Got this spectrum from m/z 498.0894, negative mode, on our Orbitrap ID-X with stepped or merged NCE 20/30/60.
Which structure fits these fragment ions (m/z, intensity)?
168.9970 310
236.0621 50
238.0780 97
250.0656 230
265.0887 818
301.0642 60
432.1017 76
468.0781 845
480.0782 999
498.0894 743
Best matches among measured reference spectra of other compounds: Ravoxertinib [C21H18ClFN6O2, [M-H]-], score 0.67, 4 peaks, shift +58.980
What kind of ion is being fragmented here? [M-H]-
Q: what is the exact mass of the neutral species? 499.0978
Formula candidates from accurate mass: C20H26ClF3NO4PS (+1.2 ppm), C18H27Cl2F4NO4S (-1.4 ppm), C18H25F3N3O4PS2 (-1.9 ppm), C24H20Cl2FN5O2 (-2.3 ppm), C28H22ClN3S2 (+4.6 ppm); 233 CHNOPSFCl formulas within 5 ppm
Molecular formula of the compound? C24H20Cl2FN5O2
Which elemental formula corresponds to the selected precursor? C24H19Cl2FN5O2-
Major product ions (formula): 480.0782 C24H17Cl2FN5O-, 468.0781 C23H17Cl2FN5O-, 432.1017 C23H16ClFN5O-
Superclass/class: Organic acids and derivatives > Carboxylic acids and derivatives > Carboxylic acid derivatives
What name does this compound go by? VX-11e
Give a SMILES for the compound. Cc1cnc(Nc2ccc(F)cc2Cl)nc1-c1c[nH]c(C(=O)NC(CO)c2cccc(Cl)c2)c1
